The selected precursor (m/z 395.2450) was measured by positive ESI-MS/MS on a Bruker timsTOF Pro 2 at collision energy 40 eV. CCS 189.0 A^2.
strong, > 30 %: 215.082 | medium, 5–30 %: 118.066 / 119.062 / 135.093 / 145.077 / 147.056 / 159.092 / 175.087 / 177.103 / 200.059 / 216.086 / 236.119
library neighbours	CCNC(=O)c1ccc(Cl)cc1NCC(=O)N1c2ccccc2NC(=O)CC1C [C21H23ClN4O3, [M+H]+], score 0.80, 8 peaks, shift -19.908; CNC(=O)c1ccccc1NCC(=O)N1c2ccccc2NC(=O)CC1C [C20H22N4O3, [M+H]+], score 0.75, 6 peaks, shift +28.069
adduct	[M+H]+
formula	C23H30N4O2
precursor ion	C23H31N4O2+
fragments	215.082 C12H11N2O2+; 200.059 C11H8N2O2+; 177.103 C10H13N2O+; 159.092 C10H11N2+; 147.056 C8H7N2O+; 135.093 C8H11N2+; 119.062 C7H7N2+; 118.066 C8H8N+
smiles	CCN(CC)Cc1ccccc1NCC(=O)N1c2ccccc2NC(=O)CC1C
name	5-[2-({2-[(diethylamino)methyl]phenyl}amino)acetyl]-4-methyl-2,3,4,5-tetrahydro-1H-1,5-benzodiazepin-2-one
